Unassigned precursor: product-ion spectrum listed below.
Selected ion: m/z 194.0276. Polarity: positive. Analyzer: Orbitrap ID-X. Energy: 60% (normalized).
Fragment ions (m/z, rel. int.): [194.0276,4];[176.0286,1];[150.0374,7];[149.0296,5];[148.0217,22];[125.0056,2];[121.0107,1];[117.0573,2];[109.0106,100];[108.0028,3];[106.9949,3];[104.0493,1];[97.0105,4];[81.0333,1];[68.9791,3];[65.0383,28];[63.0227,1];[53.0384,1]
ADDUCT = [M+H]+
NEUTRAL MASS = 193.0197
PRECURSOR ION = C9H8NO2S+
FRAGMENTS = 150.0374 C8H8NS+; 149.0296 C8H7NS+; 148.0217 C8H6NS+
NEUTRAL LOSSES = CO2 (carbon dioxide) to 150.0374; CH2O2 (formic acid (or H2O + CO)) to 148.0217
FORMULA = C9H7NO2S
RDBE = 7
GROUPS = carboxylic acid, benzene ring, thiazole
SMILES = c1(C)nc2ccc(C(=O)O)cc2s1
